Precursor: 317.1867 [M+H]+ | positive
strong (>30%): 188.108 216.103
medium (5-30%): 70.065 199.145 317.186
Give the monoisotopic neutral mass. 316.1787
Possible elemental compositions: C15H25FN2O4 (-1.3 ppm), C18H24N2O3 (+2.3 ppm), C8H22F2N8O3 (+3.6 ppm), C15H28N2O3S (-8.4 ppm), C13H22F2N6O (-9.1 ppm); 24 CHNOPSFCl formulas within 10 ppm
Identify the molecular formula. C18H24N2O3
Top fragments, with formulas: 216.103 C13H14NO2+, 188.108 C12H14NO+, 70.065 C4H8N+
List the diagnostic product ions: 70.065 = pyrrolinium (proline/pyrrolidine immonium)
Give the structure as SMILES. O=C(NC1CCOCC1)C1CCCN1C(=O)Cc1ccccc1
Which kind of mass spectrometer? Bruker timsTOF Pro 2
Energy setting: 20 eV
CCS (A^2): 179.3
